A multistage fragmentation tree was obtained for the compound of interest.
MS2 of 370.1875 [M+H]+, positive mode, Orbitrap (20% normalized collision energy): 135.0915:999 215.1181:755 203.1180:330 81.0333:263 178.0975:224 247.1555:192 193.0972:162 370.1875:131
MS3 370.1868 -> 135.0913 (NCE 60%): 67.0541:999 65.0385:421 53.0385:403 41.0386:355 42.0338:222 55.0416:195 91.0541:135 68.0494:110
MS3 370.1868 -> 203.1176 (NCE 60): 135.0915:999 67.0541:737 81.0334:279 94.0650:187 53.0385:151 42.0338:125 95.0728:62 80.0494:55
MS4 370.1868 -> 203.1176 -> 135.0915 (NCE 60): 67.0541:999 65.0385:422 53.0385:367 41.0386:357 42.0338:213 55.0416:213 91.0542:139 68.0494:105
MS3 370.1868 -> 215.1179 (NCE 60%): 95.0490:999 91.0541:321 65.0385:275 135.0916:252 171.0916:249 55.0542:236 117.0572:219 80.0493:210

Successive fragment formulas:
C19H24N5O3+ -(C11H13N3O3)-> C8H11N2+
C19H24N5O3+ -(C6H9N3O2)-> C13H15N2O+
1. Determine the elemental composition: C19H23N5O3
2. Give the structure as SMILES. COc1nn(C)cc1C(=O)N(Cc1ccco1)Cc1nn(C)c2c1CCC2
